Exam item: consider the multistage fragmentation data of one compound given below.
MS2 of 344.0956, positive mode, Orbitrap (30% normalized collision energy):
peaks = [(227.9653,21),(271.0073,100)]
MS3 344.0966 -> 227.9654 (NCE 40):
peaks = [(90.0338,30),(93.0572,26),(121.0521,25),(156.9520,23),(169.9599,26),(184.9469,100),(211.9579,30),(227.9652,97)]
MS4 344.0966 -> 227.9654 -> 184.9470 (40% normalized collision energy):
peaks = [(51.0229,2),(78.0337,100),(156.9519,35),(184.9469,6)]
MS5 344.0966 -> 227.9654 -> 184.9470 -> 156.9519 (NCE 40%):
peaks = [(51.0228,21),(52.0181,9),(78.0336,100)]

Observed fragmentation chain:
C14H23BrN3O2+ -(C6H16N2)-> C8H7BrNO2+ -(C2H3O)-> C6H4BrNO+ -(CO)-> C5H4BrN+
Which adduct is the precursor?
[M+H]+
Empirical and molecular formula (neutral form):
C14H22BrN3O2
Structure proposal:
CCN(CC)CCNC(=O)c1cc(Br)c(N)cc1OC
Proposed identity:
bromopride
